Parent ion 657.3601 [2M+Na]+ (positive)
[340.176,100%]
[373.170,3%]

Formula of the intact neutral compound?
C16H23N5O2
Which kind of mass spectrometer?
Bruker timsTOF Pro 2
Energy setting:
stepped 20/40/60 eV
Collision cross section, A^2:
260.5
